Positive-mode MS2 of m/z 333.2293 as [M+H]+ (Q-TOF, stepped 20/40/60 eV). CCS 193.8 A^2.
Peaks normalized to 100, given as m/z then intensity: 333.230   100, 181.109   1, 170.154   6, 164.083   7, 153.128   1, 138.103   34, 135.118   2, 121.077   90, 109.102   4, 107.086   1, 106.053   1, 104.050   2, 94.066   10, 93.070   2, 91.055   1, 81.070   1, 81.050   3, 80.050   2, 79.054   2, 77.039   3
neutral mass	332.2212
precursor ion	C18H29N4O2+
fragments	170.154 C10H20NO+, 164.083 C8H10N3O+, 138.103 C7H12N3+, 121.077 C7H9N2+, 109.102 C8H13+, 94.066 C6H8N+, 77.039 C6H5+
formula	C18H28N4O2
rdbe	7
groups	urea; pyrazole
smiles	O=C(NC1CCC2(CCOCC2)CC1)NC1CCc2[nH]ncc2C1
name	1-{3-oxaspiro[5.5]undecan-9-yl}-3-(4,5,6,7-tetrahydro-1H-indazol-5-yl)urea
